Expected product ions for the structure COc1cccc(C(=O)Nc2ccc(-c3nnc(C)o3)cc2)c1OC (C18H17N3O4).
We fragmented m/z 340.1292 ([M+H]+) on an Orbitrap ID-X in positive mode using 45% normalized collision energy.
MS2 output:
284.0921 4
213.0784 2
177.0657 5
176.0818 7
175.0739 6
165.0544 100
151.0386 4
150.0308 2
149.0231 4
134.0598 3
122.0359 5
121.0281 3
